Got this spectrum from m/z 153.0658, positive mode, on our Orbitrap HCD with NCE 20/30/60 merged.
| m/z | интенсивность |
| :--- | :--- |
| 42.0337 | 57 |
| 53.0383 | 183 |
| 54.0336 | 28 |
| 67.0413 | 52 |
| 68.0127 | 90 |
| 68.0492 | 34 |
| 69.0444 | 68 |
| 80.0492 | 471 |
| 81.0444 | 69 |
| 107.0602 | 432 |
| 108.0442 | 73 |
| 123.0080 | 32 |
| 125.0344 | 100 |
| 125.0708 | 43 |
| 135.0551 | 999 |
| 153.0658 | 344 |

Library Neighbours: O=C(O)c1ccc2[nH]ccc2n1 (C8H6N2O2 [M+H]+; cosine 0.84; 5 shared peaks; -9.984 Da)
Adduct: [M+H]+
Candidate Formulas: C7H8N2O2 (-0.4 ppm)
Formula: C7H8N2O2
Fragments: 135.0551 C7H7N2O+; 125.0344 C5H5N2O2+; 107.0602 C6H7N2+
Neutral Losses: H2O (water) to 135.0551, C2H4 (ethylene) to 125.0344, CH2O2 (formic acid (or H2O + CO)) to 107.0602
Smiles: O=C(O)c1cn[nH]c1C1CC1
